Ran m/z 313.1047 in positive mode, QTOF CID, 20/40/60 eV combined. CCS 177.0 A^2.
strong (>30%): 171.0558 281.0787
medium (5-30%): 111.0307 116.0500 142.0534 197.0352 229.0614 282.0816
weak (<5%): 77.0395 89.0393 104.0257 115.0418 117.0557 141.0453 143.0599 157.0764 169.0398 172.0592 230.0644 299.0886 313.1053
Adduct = [M+H]+
Precursor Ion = C14H13N6O3+
Fragments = 281.0787 C13H9N6O2+, 229.0614 C12H9N2O3+, 197.0352 C11H5N2O2+, 171.0558 C10H7N2O+, 142.0534 C9H6N2+, 111.0307 C3H3N4O+
Neutral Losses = CH4O (methanol) to 281.0787
Diagnostic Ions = 77.0395 = phenyl
Formula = C14H12N6O3
Groups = ester, amide, methoxy, benzene ring, pyrazole
Smiles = COC(=O)c1cc(C(=O)Nc2nnc[nH]2)n(-c2ccccc2)n1
